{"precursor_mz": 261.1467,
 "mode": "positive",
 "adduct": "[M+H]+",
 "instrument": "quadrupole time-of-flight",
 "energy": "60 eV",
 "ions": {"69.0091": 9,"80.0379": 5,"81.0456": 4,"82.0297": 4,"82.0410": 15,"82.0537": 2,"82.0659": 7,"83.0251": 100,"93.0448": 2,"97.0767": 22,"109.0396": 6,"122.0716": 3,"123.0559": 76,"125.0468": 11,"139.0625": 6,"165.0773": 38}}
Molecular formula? C12H16N6O
Structure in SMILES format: Cc1cc(C(=O)Nc2nnc(C3CC3)n2C)n(C)n1
